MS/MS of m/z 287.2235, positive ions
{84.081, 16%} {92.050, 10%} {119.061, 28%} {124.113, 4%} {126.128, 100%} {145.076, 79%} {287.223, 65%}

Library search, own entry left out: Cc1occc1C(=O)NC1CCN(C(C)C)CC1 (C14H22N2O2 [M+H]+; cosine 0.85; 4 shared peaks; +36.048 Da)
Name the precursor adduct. [M+H]+
Determine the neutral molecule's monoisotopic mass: 286.2157
Formula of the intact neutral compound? C17H26N4
What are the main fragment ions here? 145.076 C9H9N2+; 126.128 C8H16N+; 119.061 C7H7N2+
Which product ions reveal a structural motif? 84.081 = tetrahydropyridinium (piperidine type)
Which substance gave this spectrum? N-({8-methylimidazo[1,2-a]pyridin-2-yl}methyl)-1-(propan-2-yl)piperidin-4-amine
Write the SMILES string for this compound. Cc1cccn2cc(CNC3CCN(C(C)C)CC3)nc12
MS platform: Bruker timsTOF Pro 2
Collision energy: 20/40/60 eV combined
Collision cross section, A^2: 167.0
